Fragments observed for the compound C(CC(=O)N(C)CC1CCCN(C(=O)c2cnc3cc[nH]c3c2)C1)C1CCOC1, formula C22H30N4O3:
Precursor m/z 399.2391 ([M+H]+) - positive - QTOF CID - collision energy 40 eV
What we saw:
117.0451 (0.10),
129.1389 (0.03),
145.0401 (1.00),
255.2070 (0.13),
273.1713 (0.10),
399.2393 (0.02)
Ion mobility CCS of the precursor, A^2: 194.5
